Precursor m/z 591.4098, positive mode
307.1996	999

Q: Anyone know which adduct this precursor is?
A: [2M+Na]+
Q: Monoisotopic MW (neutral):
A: 284.2100
Q: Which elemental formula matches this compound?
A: C15H28N2O3
Q: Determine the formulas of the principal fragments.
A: 307.1996 C15H28N2NaO3+
Q: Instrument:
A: Bruker timsTOF Pro 2
Q: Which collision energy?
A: 40 eV
Q: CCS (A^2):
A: 243.0
